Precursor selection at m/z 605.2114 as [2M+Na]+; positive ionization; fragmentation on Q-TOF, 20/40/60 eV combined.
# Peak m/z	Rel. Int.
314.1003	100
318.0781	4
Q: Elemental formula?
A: C15H17NO5
